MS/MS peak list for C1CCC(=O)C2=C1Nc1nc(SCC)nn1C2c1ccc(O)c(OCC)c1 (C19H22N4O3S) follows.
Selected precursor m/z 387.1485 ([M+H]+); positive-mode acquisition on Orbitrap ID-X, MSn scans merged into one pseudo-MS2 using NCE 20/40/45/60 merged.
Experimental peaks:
intense (> 30 %): m/z 55.0178 [C3H3O+] / 189.0770 [C9H9N4O+] / 249.0804 [C11H13N4OS+] / 387.1480 [C19H23N4O3S+]
moderate (5–30 %): m/z 61.0105 [C2H5S+] / 65.0385 [C5H5+] / 92.0494 [C6H6N+] / 119.0603 / 145.0541 [C4H9N4S+] / 165.0658 / 173.0597 [C11H9O2+] / 201.0909 [C13H13O2+] / 221.0492 [C9H9N4OS+]
faint (≤ 5 %): m/z 59.0477 / 110.0600 [C6H8NO+] / 117.0228 / 127.0540 [C10H7+] / 147.0552 / 155.0490 [C11H7O+] / 345.1378 [C17H21N4O2S+]
